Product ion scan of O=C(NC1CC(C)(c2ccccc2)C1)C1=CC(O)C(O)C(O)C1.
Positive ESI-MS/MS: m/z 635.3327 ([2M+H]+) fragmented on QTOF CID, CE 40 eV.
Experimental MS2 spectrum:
dominant [>30%]: 300.1621 [C18H22NO3+], 318.1704 [C18H24NO4+]
intermediate [5-30%]: 145.1006 [C11H13+]
minor [<5%]: 146.1095 [C11H14+], 282.1463 [C18H20NO2+]
CCS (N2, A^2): 258.9
